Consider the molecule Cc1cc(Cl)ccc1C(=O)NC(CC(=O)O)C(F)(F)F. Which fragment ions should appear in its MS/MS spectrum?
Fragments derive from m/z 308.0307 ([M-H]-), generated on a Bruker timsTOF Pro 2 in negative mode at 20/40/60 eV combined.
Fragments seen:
95.011	5
125.016	3
139.001	14
150.012	8
168.023	100
176.027	2
204.022	8
224.028	15
244.035	88
264.041	3
308.031	60
